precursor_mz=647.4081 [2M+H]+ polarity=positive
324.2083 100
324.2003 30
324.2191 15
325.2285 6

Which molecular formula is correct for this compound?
C20H25N3O
Major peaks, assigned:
324.2083 C20H26N3O+
Which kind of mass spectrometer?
Bruker timsTOF Pro 2
Energy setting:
20 eV
